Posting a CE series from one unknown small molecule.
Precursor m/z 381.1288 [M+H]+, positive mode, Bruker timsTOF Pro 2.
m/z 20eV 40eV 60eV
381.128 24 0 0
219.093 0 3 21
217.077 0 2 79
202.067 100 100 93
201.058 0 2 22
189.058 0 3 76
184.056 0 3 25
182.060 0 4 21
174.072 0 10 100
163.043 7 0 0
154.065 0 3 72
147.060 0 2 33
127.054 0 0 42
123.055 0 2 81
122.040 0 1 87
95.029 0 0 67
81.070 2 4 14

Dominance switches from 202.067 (C12H9FNO+) to 174.072 (C11H9FN+) across the collision energy range.
FRAGMENTS	219.093 C12H12FN2O+, 217.077 C12H10FN2O+, 202.067 C12H9FNO+, 184.056 C12H7FN+, 182.060 C12H8NO+, 174.072 C11H9FN+, 154.065 C11H8N+, 123.055 C6H7N2O+
FORMULA	C18H21FN2O4S
NAME	N-{[6-(3-fluorophenoxy)pyridin-3-yl]methyl}-2-(oxolan-2-yl)ethane-1-sulfonamide
SMILES	O=S(=O)(CCC1CCCO1)NCc1ccc(Oc2cccc(F)c2)nc1
